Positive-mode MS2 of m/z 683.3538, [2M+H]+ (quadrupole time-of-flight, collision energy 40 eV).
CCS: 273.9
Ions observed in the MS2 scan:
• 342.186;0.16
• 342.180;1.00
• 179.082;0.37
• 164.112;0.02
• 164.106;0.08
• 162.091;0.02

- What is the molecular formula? C19H23N3O3
- What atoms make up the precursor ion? C38H47N6O6+
- Fragmentation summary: 342.180 C19H24N3O3+, 179.082 C9H11N2O2+, 164.106 C10H14NO+
- Structure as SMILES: c12ccc(OC)cc1CCCN2C(=O)c1n[nH]c2c1CC(C)OC2C
